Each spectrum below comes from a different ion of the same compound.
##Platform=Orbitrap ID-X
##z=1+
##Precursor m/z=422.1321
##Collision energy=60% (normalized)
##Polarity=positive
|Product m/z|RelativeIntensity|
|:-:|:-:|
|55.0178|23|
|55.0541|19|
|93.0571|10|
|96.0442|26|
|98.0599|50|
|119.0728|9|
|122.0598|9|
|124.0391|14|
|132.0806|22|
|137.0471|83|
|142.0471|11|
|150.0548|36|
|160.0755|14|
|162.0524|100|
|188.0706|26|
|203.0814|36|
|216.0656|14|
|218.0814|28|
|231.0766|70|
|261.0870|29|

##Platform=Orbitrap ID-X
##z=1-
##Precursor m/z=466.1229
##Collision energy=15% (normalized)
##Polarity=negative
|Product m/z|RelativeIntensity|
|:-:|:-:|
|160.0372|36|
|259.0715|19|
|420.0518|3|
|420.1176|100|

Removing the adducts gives 421.1248 from 422.1321 as [M+H]+, 421.1247 from 466.1229 as [M+HCOO]-.
- Composition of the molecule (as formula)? C20H18F3N3O4
- Interpreted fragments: from the [M+H]+ precursor, 231.0766 C12H11N2O3+, 162.0524 C7H7F3N+, 150.0548 C8H8NO2+, 137.0471 C7H7NO2+, 98.0599 C5H8NO+
- Tentative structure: N1(c2ccc3c(c2)OCO3)CC(CNC(=O)Nc2cccc(C(F)(F)F)c2)CC1=O
